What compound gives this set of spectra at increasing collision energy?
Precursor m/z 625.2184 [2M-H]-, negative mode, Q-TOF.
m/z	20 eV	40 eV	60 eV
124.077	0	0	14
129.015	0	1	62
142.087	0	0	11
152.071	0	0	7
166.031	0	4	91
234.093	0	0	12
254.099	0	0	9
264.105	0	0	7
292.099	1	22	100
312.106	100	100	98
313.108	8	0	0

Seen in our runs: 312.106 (C15H16F2NO4-) tops the low-energy scan, 292.099 (C15H15FNO4-) tops the high-energy scan.
fragments	312.106 C15H16F2NO4-; 292.099 C15H15FNO4-; 234.093 C13H13FNO2-; 166.031 C8H5FNO2-; 142.087 C7H12NO2-; 124.077 C7H10NO-
formula	C15H17F2NO4
smiles	O=C(COc1ccc(F)cc1F)NC1CCC(C(=O)O)CC1
